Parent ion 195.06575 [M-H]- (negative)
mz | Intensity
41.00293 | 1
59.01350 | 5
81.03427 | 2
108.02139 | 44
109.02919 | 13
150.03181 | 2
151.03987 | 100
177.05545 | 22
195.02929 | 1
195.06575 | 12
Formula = C10H12O4
Precursor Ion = C10H11O4-
Rdbe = 5
Class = Organic oxygen compounds > Organooxygen compounds > Carbonyl compounds
Smiles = CC(O)CC(=O)c1cc(O)ccc1O
Instrument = Orbitrap ID-X
Collision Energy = merged NCE 15/20/60
